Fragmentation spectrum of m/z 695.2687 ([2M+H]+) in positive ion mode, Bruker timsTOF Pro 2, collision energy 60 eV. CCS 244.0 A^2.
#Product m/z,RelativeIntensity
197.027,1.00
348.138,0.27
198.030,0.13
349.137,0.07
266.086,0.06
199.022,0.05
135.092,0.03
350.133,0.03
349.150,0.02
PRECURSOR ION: C34H43N6O6S2+
FRAGMENTS: 266.086 C13H16NO3S+, 135.092 C8H11N2+
FORMULA: C17H21N3O3S
RDBE: 9
GROUPS: amide; sulfone; benzene ring; pyrrolidine; pyrazole
SMILES: O=S(C)(=O)c1ccc(C)c(C(=O)N2CCCC2c2cnn(C)c2)c1
